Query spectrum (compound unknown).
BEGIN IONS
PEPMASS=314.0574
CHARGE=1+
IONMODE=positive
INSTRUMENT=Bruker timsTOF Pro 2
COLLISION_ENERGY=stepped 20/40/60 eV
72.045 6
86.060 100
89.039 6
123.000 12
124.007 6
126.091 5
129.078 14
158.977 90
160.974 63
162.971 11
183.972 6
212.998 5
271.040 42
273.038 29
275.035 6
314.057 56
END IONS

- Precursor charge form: [M+H]+
- From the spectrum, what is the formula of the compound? C12H13Cl2N5O
- Give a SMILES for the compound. C(=O)(Cn1nnc(Cc2ccc(Cl)c(Cl)c2)n1)NCC
- Name: 2-{5-[(3,4-dichlorophenyl)methyl]-2H-1,2,3,4-tetrazol-2-yl}-N-ethylacetamide
